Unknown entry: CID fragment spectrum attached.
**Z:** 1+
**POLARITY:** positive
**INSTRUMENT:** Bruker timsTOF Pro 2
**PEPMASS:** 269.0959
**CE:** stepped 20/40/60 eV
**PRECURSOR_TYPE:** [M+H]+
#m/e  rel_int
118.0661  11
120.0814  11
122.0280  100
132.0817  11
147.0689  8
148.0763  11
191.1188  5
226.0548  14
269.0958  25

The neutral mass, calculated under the [M+H]+ assumption, is 269.0959 - 1.0073 = 268.0886 Da.
Accurate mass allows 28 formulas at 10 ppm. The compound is C12H16N2O3S (+1.7 ppm, 6 rings plus double bonds).
The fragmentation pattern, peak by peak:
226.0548 C10H12NO3S+, loss of C2H5N
148.0763 C9H10NO+, loss of C3H7NO2S
147.0689 C9H9NO+, loss of C3H8NO2S
132.0817 C9H10N+, loss of C3H7NO3S
122.0280 C3H8NO2S+, loss of C9H9NO
120.0814 C8H10N+, loss of C4H7NO3S
118.0661 C8H8N+, loss of C4H9NO3S
The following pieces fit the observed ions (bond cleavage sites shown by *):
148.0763 *C(=O)N1CCc2ccccc21
147.0689 *C(=O)N1CCc2ccccc21
122.0280 *CN(C)S(C)(=O)=O
120.0814 *N1CCc2ccccc21
Match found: C12H16N2O3S / CN(CC(=O)N1CCc2ccccc21)S(C)(=O)=O
